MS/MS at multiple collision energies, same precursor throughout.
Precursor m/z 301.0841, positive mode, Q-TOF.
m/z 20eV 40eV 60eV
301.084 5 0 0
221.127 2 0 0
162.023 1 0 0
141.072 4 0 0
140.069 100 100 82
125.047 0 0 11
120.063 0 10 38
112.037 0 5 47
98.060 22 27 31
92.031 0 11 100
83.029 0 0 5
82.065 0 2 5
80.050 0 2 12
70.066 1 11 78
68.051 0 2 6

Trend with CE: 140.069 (C5H9F3N+) dominant early, 92.031 (C3H4F2N+) dominant late.
- Give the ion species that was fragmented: [M+H]+
- Elemental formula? C10H15F3N2O3S
- Annotation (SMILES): CN1CCC(C(=O)N(CC(F)(F)F)C2CC2)S1(=O)=O
